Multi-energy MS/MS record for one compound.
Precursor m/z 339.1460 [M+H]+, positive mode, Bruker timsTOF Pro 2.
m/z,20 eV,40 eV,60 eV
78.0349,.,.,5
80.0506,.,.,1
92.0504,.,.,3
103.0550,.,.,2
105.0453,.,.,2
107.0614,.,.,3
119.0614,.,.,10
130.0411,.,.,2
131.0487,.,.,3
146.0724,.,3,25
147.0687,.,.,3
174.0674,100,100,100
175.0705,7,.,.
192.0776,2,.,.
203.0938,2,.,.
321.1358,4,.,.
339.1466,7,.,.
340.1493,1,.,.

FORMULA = C18H18N4O3
NAME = 3-({5,7-dimethylpyrazolo[1,5-a]pyrimidin-3-yl}formamido)-2-phenylpropanoic acid
SMILES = c1ccc(C(CNC(=O)c2cnn3c(C)cc(C)nc23)C(=O)O)cc1
